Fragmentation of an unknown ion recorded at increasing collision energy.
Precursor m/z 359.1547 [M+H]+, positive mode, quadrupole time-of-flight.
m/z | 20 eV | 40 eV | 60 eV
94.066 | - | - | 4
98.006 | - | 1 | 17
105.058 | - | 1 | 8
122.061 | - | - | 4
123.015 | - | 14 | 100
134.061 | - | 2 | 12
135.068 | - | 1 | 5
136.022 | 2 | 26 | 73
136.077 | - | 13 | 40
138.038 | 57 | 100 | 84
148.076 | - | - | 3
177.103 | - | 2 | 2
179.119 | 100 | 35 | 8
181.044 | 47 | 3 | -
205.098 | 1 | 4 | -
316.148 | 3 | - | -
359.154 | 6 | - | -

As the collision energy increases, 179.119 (C10H15N2O+) gives way to 123.015 (C6H5NS+) as the dominant ion.
1. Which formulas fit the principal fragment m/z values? 181.044 C8H9N2OS+, 179.119 C10H15N2O+, 138.038 C7H8NS+, 136.077 C8H10NO+, 136.022 C7H6NS+, 134.061 C8H8NO+, 123.015 C6H5NS+, 98.006 C4H4NS+
2. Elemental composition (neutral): C18H22N4O2S
3. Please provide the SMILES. O=C(NC(c1nccs1)C1CC1)N1CCN(c2cccc(O)c2)CC1
